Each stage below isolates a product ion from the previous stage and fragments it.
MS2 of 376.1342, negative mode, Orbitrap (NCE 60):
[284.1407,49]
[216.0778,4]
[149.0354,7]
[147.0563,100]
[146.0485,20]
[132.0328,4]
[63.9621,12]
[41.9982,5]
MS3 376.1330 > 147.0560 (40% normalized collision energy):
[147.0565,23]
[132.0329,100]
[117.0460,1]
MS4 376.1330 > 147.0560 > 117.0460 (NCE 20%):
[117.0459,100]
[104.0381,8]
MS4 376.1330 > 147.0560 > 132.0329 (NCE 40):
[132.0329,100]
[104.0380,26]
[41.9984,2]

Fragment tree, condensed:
C18H22N3O4S- -(C10H15NO3S)-> C8H7N2O- -(CH2O)-> C7H5N2-
C18H22N3O4S- -(C10H15NO3S)-> C8H7N2O- -(CH3)-> C7H4N2O-
adduct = [M-H]-
formula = C18H23N3O4S
smiles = C1CCC2(CC1)CN(C(=O)c1ccc3[nH]c(=O)n(C)c3c1)CCS2(=O)=O
